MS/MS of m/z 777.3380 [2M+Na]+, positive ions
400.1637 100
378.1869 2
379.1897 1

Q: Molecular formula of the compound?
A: C22H23N3O3
Q: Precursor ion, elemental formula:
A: C44H46N6NaO6+
Q: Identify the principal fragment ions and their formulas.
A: 400.1637 C22H23N3NaO3+
Q: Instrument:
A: Bruker timsTOF Pro 2
Q: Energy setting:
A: 60 eV
Q: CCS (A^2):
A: 270.3
